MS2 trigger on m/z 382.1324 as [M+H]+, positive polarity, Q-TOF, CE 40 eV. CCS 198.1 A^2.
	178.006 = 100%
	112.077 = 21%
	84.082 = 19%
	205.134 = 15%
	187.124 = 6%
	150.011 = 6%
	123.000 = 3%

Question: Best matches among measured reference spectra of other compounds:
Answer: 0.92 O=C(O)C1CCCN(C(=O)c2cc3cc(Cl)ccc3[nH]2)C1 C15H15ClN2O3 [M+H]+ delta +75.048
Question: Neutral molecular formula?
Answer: C21H20ClN3O2
Question: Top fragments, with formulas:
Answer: 178.006 C9H5ClNO+, 112.077 C6H10NO+, 84.082 C5H10N+
Question: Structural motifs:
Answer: amide; benzene ring; indole; piperidine; aryl chloride
Question: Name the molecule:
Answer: 1-(5-chloro-1H-indole-2-carbonyl)-N-phenylpiperidine-3-carboxamide
Question: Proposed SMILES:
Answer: O=C(Nc1ccccc1)C1CCCN(C(=O)c2cc3cc(Cl)ccc3[nH]2)C1
